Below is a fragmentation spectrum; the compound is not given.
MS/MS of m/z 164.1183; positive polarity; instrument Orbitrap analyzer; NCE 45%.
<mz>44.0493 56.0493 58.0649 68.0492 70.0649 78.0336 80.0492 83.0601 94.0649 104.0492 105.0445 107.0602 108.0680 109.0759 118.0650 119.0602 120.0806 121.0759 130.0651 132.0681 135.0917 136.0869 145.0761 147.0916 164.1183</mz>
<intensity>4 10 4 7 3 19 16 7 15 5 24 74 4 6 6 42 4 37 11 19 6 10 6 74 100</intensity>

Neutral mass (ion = [M+H]+): 164.1183 - 1.0073 = 163.1110 Da.
Note: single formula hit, C9H13N3, err +0.5 ppm, RDBE 5 (window 5 ppm).
Interpreting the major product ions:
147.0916 C9H11N2+, loss of ammonia (H3N)
132.0681 C8H8N2+, loss of CH6N
130.0651 C9H8N+, loss of H6N2
121.0759 C7H9N2+, loss of C2H5N
119.0602 C7H7N2+, loss of C2H7N
107.0602 C6H7N2+, loss of C3H7N
105.0445 C6H5N2+, loss of C3H9N
80.0492 C5H6N+, loss of C4H8N2
78.0336 C5H4N+, loss of C4H10N2
Annotated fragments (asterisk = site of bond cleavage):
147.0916 *C1CCN(c2cccnc2)C1
132.0681 *CCN(C*)c1cccnc1
80.0492 *c1cccnc1
78.0336 *c1cccnc1
These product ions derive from NC1CCN(c2cccnc2)C1, molecular formula C9H13N3.
